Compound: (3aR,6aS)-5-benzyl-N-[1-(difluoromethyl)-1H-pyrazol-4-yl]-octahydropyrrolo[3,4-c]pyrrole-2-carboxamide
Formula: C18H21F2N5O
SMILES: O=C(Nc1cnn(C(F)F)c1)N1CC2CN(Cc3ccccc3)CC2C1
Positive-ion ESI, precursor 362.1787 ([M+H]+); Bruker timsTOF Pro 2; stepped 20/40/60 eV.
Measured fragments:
362.179 63
250.079 2
229.134 14
203.155 10
139.087 7
91.055 100
65.039 2
